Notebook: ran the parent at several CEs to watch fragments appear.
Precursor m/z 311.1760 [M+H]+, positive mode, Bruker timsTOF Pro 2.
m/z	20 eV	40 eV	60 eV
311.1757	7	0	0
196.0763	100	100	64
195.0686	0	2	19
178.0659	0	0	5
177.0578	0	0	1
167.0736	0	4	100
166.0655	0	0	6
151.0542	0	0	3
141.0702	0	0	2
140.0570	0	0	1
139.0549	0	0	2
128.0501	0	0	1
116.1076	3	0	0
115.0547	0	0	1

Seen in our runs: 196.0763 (C13H10NO+) tops the low-energy scan, 167.0736 (C12H9N+) tops the high-energy scan.
Main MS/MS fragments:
196.0763 C13H10NO+; 195.0686 C13H9NO+; 167.0736 C12H9N+
Formula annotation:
C19H22N2O2
Structural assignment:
CC(NC(=O)c1ccccc1Nc1ccccc1)C1CCCO1
Compound:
N-[1-(oxolan-2-yl)ethyl]-2-(phenylamino)benzamide
